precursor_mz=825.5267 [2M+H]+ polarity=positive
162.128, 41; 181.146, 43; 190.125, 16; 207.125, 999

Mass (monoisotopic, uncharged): 412.2587. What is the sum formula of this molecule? C22H32N6O2. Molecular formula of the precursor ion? C44H65N12O4+. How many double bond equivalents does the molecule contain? 10. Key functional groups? amide; urea; benzene ring. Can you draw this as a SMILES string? CCN(CC)C(=O)C(NC(=O)NCCc1nnc2n1CCCCC2)c1ccccc1. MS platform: Bruker timsTOF Pro 2. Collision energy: 60 eV. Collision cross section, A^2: 281.3.
